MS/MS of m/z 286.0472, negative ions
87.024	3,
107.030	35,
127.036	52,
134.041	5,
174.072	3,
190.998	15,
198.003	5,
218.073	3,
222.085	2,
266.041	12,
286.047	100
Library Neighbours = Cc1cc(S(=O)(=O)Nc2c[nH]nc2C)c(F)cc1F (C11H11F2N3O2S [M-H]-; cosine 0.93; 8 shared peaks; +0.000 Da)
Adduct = [M-H]-
Neutral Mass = 287.0540
Formula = C11H11F2N3O2S
Fragments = 190.998 C7H5F2O2S-; 127.036 C7H5F2-; 107.030 C7H4F-
Groups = sulfonamide, benzene ring, pyrazole, aryl fluoride
Smiles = Cc1cc(F)c(S(=O)(=O)Nc2c[nH]nc2C)cc1F
Instrument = Bruker timsTOF Pro 2
Collision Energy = stepped 20/40/60 eV
Ccs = 159.2
